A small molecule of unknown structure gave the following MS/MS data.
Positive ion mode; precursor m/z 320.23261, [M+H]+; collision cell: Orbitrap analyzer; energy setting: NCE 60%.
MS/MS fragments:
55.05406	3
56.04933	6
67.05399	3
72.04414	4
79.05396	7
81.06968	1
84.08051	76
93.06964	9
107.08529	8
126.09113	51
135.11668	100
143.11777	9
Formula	C18H29N3O2
Smiles	CC(=O)N1CCC(NC(=O)NC23CC4CC(CC(C4)C2)C3)CC1
